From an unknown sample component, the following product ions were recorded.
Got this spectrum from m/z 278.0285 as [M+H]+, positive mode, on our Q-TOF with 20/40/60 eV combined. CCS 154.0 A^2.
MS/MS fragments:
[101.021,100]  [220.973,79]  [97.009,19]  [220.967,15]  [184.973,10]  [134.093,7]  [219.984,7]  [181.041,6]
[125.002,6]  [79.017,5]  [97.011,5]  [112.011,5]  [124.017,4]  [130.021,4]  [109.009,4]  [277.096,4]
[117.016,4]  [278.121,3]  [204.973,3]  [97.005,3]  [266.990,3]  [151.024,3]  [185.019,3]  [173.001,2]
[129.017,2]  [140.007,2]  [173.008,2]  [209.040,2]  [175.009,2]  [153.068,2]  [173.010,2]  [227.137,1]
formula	C10H9F2NO4S
smiles	O=C(O)c1c(F)ccc(S(=O)(=O)NC2CC2)c1F
